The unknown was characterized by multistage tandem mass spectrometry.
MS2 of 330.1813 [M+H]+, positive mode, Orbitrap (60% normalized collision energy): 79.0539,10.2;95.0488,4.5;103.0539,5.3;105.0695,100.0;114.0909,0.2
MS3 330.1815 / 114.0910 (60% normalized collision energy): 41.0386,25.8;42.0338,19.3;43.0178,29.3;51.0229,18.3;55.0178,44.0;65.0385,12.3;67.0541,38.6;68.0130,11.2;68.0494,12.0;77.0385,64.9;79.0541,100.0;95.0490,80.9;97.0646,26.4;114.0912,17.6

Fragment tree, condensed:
C18H24N3O3+, minus C12H12N2O2 gives C6H12NO+
{"formula": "C18H23N3O3", "smiles": "Cc1ccccc1CNC1CC(Cn2cc(C(=O)O)cn2)CC1O"}
